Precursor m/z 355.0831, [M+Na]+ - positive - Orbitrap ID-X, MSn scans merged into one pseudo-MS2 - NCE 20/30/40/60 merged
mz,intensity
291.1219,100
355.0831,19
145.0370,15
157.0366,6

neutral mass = 332.0943
formula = C15H16N4O3S
smiles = n1ccccc1C(=O)NCCN1c2ccccc2N(C)S1(=O)=O
